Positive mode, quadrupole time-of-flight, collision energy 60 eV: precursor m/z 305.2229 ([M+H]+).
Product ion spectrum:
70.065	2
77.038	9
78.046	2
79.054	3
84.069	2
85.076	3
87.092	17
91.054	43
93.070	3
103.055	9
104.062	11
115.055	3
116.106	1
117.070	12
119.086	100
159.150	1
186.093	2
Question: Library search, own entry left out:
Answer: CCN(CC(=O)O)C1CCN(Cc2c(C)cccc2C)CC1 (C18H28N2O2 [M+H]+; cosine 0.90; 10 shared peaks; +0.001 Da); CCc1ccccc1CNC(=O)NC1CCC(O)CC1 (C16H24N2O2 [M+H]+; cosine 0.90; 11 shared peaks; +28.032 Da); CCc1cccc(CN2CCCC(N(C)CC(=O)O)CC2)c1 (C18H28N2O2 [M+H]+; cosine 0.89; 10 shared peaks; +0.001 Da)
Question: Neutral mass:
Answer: 304.2151
Question: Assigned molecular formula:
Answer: C18H28N2O2
Question: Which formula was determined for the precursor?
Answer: C18H29N2O2+
Question: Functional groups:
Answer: amide, alcohol, tertiary amine, benzene ring, piperazine
Question: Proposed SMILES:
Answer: c1cc(C)cc(CC(=O)N2CCN(C(CC)CO)CC2)c1C
